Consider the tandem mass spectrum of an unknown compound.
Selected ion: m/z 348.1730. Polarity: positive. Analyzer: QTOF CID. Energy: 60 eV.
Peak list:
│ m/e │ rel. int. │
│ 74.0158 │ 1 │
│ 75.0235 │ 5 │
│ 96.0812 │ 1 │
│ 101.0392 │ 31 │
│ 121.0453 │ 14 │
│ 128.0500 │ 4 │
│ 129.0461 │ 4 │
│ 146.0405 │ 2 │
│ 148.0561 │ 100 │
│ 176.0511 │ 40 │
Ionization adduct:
[M+H]+
Elemental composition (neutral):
C18H22FN3O3
Assigned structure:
CNC(=O)CC1(O)CCCN(Cc2ccc(-c3ncco3)cc2F)C1
